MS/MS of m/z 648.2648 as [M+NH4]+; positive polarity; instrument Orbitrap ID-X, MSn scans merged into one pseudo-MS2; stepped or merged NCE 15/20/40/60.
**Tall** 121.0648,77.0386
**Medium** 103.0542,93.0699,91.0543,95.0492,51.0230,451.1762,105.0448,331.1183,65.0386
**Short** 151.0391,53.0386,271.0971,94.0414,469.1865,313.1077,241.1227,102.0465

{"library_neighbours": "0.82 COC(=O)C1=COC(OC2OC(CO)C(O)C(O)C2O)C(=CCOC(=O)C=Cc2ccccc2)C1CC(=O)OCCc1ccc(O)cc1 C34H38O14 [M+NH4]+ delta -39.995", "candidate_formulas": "C32H38O13 (-0.4 ppm), C29H36ClFN8O3S (+1.0 ppm), C25H35ClF3N10O2P (-2.1 ppm), C20H36ClFN10O10 (+3.4 ppm); 421 CHNOPSFCl formulas within 5 ppm", "formula": "C32H38O13", "fragments": "451.1762 C26H27O7+, 121.0648 C8H9O+, 103.0542 C8H7+, 95.0492 C6H7O+, 93.0699 C7H9+, 91.0543 C7H7+, 77.0386 C6H5+, 51.0230 C4H3+", "diagnostic_ions": "91.0543 = benzyl/tropylium, 77.0386 = phenyl", "class": "Lipids and lipid-like molecules > Prenol lipids > Terpene glycosides", "np_class": "Terpenoids > Monoterpenoids", "smiles": "CC=C1C(OC2OC(CO)C(O)C(O)C2O)OC=C(C(=O)OCCc2ccc(O)cc2)C1CC(=O)OCCc1ccc(O)cc1", "reported_from": "Fraxinus ornus, Fraxinus griffithii, Fraxinus formosana"}
